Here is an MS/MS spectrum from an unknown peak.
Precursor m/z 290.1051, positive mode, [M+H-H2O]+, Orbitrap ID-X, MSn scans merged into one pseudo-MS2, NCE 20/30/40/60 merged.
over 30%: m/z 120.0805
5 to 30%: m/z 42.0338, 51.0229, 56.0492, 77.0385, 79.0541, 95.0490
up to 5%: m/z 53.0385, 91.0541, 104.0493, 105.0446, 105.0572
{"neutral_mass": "307.1088", "precursor_ion": "C15H17ClN3O+", "fragments": "120.0805 C8H10N+; 105.0446 C6H5N2+; 95.0490 C6H7O+; 79.0541 C6H7+; 77.0385 C6H5+; 56.0492 C3H6N+; 51.0229 C4H3+; 42.0338 C2H4N+", "diagnostic_ions": "77.0385 = phenyl", "formula": "C15H18ClN3O2", "rdbe": "8", "groups": "alcohol, urea, benzene ring, aryl chloride", "smiles": "c1ccc(Cl)c(NC(=O)NCCC(O)c2cccn2C)c1"}
